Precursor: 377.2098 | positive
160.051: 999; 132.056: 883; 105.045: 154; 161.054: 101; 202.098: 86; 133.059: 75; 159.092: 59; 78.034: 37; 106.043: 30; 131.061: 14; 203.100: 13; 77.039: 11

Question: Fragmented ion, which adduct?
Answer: [M+H]+
Question: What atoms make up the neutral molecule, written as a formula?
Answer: C21H24N6O
Question: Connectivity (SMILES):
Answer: Cc1nc2c(cnn2C(C)C)cc1C(=O)NCCCc1nc2ccccc2[nH]1
Question: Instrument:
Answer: Bruker timsTOF Pro 2
Question: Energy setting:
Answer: 60 eV
Question: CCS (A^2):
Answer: 204.0
